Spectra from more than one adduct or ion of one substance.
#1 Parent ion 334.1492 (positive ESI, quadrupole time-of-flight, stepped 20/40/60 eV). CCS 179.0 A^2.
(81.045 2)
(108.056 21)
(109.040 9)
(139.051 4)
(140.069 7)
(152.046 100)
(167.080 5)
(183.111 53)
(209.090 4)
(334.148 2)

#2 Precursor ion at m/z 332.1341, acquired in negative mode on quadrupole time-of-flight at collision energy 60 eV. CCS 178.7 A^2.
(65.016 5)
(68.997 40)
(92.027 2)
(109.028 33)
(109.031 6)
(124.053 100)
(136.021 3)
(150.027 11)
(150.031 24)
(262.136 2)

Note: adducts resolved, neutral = 333.1419 from 334.1492 as [M+H]+; 333.1414 from 332.1341 as [M-H]-.
FORMULA: C13H18F3N5O2
FRAGMENTS: from the [M+H]+ precursor, 209.090 C8H12F3N2O+; 183.111 C7H14F3N2+; 167.080 C6H10F3N2+; 152.046 C6H6N3O2+; 140.069 C5H9F3N+
SMILES: COc1nccc(NC(=O)N2CCN(C(C)C(F)(F)F)CC2)n1
